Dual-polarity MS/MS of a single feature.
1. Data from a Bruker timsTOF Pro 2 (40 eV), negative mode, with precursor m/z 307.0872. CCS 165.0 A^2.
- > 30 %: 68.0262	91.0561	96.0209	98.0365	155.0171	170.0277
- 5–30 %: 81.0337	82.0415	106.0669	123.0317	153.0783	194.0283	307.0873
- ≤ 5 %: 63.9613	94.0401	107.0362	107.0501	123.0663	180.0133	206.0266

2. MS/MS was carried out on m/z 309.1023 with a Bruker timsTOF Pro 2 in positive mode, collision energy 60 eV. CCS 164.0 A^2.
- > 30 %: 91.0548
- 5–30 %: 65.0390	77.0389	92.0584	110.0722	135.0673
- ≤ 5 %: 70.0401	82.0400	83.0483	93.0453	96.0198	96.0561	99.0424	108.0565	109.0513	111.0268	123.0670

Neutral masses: 308.0945 from 307.0872 as [M-H]-, 308.0950 from 309.1023 as [M+H]+.
{"formula": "C13H16N4O3S", "fragments": "from the [M-H]- precursor, 170.0277 C7H8NO2S-, 155.0171 C7H7O2S-, 98.0365 C3H4N3O-, 91.0561 C7H7-, 68.0262 C2H2N3-", "smiles": "Cc1ccccc1S(=O)(=O)NC1CCOC1c1ncn[nH]1"}
